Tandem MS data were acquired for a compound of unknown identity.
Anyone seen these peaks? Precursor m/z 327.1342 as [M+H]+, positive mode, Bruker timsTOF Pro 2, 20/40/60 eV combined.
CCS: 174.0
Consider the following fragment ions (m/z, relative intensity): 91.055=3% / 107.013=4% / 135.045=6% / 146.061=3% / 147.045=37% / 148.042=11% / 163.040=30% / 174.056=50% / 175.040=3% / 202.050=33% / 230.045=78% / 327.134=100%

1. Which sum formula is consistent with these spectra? C18H18N2O4
2. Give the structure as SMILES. O=C(c1ncoc1-c1ccc2c(c1)OCCO2)N1CC2CCC1C2
3. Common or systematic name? 2-[5-(2,3-dihydro-1,4-benzodioxin-6-yl)-1,3-oxazole-4-carbonyl]-2-azabicyclo[2.2.1]heptane
